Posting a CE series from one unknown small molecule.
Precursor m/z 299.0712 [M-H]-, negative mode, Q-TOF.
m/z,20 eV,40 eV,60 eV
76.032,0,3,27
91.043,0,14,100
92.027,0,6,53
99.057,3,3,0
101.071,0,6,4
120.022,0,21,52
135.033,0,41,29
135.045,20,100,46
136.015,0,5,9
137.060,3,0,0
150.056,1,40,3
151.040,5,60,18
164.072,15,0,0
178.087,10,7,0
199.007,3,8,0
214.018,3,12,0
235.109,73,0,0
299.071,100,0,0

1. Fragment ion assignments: 214.018 C8H8NO4S-; 135.045 C8H7O2-; 120.022 C7H4O2-; 92.027 C6H4O-; 76.032 C6H4-
2. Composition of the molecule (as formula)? C12H16N2O5S
3. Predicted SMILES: CCNC(=O)CNS(=O)(=O)c1ccc(C(=O)OC)cc1
